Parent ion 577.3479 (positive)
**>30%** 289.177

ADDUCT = [2M+H]+
FORMULA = C14H20N6O
FRAGMENTS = 289.177 C14H21N6O+
INSTRUMENT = Bruker timsTOF Pro 2
COLLISION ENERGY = 20 eV
CCS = 224.9
